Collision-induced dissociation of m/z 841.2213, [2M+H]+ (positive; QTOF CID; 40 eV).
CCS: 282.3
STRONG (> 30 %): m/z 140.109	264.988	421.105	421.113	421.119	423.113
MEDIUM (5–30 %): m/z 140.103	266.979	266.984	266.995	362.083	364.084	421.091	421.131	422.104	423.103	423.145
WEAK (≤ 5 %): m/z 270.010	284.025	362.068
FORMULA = C21H22ClFN2O2S
PRECURSOR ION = C42H45Cl2F2N4O4S2+
GROUPS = amide, benzene ring, aryl fluoride, aryl chloride
NAME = 2-[(4-chlorophenyl)sulfanyl]-N-(4-acetamidocyclohexyl)-6-fluorobenzamide
SMILES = CC(=O)NC1CCC(NC(=O)c2c(F)cccc2Sc2ccc(Cl)cc2)CC1
